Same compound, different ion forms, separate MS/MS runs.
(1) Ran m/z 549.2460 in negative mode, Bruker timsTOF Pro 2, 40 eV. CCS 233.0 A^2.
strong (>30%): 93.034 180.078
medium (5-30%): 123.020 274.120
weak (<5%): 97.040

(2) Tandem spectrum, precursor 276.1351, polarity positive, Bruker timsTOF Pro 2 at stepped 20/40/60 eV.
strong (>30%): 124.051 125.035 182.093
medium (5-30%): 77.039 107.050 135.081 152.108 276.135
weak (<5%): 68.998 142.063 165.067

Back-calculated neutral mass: 275.1266 from 549.2460 as [2M-H]-, 275.1278 from 276.1351 as [M+H]+.
formula	C14H17N3O3
fragments	from the [M+H]+ precursor, 182.093 C8H12N3O2+, 135.081 C9H11O+, 125.035 C5H5N2O2+, 124.051 C5H6N3O+, 107.050 C7H7O+
smiles	Cc1n[nH]c(C(=O)NC(C)COc2ccccc2)c1O
